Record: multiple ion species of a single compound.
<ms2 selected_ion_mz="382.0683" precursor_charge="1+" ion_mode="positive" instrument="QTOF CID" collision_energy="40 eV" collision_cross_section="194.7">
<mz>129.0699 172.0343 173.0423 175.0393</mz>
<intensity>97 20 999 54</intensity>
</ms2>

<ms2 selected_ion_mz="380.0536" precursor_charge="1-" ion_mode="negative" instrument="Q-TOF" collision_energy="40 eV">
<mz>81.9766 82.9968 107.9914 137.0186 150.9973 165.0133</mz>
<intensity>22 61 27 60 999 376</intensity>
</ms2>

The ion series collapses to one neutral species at 381.0610 from 382.0683 as [M+H]+, 381.0609 from 380.0536 as [M-H]-.
1. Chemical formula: C19H15N3O2S2
2. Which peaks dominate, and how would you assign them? from the [M+H]+ precursor, 173.0423 C11H9S+
3. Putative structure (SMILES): O=C(Cn1cnc2ccsc2c1=O)NC(c1ccccc1)c1cccs1
